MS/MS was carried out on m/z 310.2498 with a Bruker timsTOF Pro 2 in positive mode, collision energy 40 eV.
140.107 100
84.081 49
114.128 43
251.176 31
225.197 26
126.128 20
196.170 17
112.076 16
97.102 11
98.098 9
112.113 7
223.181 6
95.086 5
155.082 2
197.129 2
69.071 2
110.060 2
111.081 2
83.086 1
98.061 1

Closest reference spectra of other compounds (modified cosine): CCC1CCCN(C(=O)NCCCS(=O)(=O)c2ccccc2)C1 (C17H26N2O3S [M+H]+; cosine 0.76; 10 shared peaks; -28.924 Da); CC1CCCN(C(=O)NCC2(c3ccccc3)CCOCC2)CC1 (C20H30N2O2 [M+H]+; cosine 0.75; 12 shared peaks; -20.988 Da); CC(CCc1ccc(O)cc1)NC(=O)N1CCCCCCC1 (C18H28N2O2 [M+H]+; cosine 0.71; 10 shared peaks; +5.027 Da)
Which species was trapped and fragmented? [M+H]+
Calculate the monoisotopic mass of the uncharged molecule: 309.2416
Candidate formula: C17H31N3O2
Top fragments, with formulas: 251.176 C14H23N2O2+; 225.197 C13H25N2O+; 196.170 C12H22NO+; 140.107 C8H14NO+; 126.128 C8H16N+; 114.128 C7H16N+; 112.076 C6H10NO+; 84.081 C5H10N+
Which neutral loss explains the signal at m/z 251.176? C3H9N
Peaks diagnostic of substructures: 84.081 = tetrahydropyridinium (piperidine type)
Molecular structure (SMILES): CC1CCCN(C(=O)C2CCCN(C(=O)NC(C)C)C2)CC1
